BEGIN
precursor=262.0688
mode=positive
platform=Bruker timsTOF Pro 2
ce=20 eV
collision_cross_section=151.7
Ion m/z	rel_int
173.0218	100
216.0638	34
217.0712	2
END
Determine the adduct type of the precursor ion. [M+H]+. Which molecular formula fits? C11H10F3NO3. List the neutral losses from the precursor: CH2O2 (formic acid (or H2O + CO)) to 216.0638. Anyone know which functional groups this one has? carboxylic acid, amide, benzene ring, aryl fluoride. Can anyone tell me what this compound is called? (2R)-2-{[5-(difluoromethyl)-2-fluorophenyl]formamido}propanoic acid. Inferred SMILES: CC(NC(=O)c1cc(C(F)F)ccc1F)C(=O)O.
